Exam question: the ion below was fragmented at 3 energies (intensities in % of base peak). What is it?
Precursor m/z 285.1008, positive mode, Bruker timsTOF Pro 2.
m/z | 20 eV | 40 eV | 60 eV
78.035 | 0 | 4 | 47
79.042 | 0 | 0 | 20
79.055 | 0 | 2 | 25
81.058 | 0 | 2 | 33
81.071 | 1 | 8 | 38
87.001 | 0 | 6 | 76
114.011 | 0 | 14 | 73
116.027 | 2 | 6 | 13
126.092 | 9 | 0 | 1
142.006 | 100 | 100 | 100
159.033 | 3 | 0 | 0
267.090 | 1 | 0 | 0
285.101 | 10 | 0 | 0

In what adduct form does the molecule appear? [M+H]+
MolecularFormula: C13H17ClN2O3
Enter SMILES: Cn1cc(Cl)cc1C(=O)NC1CCC(C(=O)O)CC1
Title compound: 4-(4-chloro-1-methyl-1H-pyrrole-2-amido)cyclohexane-1-carboxylic acid
